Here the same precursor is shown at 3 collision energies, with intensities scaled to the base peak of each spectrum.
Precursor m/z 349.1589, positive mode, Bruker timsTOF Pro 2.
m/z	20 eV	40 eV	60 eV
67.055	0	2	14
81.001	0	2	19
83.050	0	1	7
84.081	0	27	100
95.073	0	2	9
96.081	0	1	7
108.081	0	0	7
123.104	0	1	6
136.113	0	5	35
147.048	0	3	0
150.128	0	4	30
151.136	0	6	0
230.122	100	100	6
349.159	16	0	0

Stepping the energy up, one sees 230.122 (C11H20NO2S+) lose its lead to 84.081 (C5H10N+).
How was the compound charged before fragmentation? [M+H]+. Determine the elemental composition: C18H24N2O3S. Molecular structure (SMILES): CS(=O)(=O)CC1(CN2CCCCC2c2nc3ccccc3o2)CC1.
